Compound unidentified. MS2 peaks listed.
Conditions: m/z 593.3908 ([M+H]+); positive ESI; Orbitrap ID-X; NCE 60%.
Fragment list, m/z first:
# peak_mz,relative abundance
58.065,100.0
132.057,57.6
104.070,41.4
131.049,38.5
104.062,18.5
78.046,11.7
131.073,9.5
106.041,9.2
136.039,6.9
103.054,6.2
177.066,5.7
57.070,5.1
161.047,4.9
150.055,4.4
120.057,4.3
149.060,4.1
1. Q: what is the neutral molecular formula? C31H52N4O7
2. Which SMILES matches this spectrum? CCCCCCCCCCCCCC(=O)NC(COC(=O)CN(C)C)C(OC(=O)CN(C)C)c1ccc([N+](=O)[O-])cc1
